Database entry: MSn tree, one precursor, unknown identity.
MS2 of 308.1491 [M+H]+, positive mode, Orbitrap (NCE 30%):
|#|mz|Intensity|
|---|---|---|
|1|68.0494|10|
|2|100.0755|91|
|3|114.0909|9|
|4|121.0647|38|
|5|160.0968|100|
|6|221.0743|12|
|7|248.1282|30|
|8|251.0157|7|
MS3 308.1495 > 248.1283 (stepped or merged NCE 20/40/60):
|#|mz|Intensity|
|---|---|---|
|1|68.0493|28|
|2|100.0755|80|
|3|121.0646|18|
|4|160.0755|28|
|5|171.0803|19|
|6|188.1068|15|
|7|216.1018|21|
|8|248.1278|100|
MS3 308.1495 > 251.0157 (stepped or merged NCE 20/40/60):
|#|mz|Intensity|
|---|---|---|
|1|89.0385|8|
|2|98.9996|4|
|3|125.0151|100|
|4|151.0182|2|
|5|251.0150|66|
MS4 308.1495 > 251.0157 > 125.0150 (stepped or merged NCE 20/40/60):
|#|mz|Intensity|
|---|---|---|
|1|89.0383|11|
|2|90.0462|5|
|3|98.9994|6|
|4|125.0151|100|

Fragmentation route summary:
C16H22NO5+ -(C2H4O2)-> C14H18NO3+
Formula: C16H21NO5
Smiles: COc1cccc(CC(=O)N2CC(OC)CC2C(=O)OC)c1
